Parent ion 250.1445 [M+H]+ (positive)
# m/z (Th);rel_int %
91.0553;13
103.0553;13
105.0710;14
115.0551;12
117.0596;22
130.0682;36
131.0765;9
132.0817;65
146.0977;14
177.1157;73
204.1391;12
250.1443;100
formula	C14H19NO3
groups	carboxylic acid; tertiary amine; benzene ring; morpholine
smiles	CC1CN(C(C)C(=O)O)CC(c2ccccc2)O1
instrument	Bruker timsTOF Pro 2
collision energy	20/40/60 eV combined
ccs	160.7
